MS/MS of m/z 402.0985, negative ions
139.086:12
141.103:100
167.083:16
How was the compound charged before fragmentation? [M+HCOO]-
State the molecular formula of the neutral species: C16H21Cl2N3O2
Elemental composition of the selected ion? C17H22Cl2N3O4-
Top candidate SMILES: CNC(=O)C1CCCC1NC(=O)NC(C)c1ccc(Cl)cc1Cl
Which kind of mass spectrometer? Bruker timsTOF Pro 2
CE: 40 eV
Collision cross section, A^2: 192.1
